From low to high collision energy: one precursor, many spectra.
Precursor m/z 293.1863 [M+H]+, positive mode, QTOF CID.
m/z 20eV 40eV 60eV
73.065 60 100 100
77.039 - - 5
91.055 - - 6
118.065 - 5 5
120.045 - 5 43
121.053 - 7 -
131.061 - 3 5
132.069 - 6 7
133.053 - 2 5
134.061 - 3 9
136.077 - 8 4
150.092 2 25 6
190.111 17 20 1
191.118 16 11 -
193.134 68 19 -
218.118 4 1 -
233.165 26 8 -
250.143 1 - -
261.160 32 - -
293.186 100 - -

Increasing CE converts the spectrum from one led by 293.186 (C16H25N2O3+) to one led by 73.065 (C4H9O+).
fragments	261.160 C15H21N2O2+, 233.165 C14H21N2O+, 193.134 C11H17N2O+, 191.118 C11H15N2O+, 190.111 C11H14N2O+, 150.092 C9H12NO+, 120.045 C7H6NO+, 73.065 C4H9O+
formula	C16H24N2O3
smiles	COc1ccccc1N1CCN(C(=O)C(C)(C)OC)CC1
